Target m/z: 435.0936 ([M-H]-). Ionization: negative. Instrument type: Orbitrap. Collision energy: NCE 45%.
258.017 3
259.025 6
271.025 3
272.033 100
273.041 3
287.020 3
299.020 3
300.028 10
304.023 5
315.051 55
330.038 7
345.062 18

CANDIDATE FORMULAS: C22H23ClFO4P (+0.5 ppm), C20H20O11 (+0.7 ppm), C15H29ClO8S2 (+3.8 ppm), C24H18ClFN2O3 (+4.3 ppm), C22H20ClF3N2S (+4.8 ppm); 156 CHNOPSFCl formulas within 5 ppm
FORMULA: C20H20O11
FRAGMENTS: 345.062 C17H13O8-, 330.038 C16H10O8-, 315.051 C16H11O7-, 300.028 C15H8O7-, 272.033 C14H8O6-
RDBE: 11
NP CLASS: Shikimates and Phenylpropanoids / Xanthones
GROUPS: phenol; alcohol; methoxy; benzene ring
SMILES: o1c2cc(O)c(OC)cc2c(=O)c2c(O)c(C3OC(CO)C(O)C(O)C3O)c(O)cc12
NAME: 7-O-Methylmangiferin
MAIN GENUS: Polygala
